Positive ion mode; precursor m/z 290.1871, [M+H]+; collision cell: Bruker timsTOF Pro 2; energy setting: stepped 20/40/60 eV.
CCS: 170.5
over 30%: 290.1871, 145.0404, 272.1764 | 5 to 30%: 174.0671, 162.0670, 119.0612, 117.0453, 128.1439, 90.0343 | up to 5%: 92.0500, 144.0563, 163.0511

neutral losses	H2O (water) to 272.1764
formula	C16H23N3O2
smiles	CCC(CC)(CCO)CNC(=O)c1nc2ccccc2[nH]1
name	N-(2,2-diethyl-4-hydroxybutyl)-1H-1,3-benzodiazole-2-carboxamide
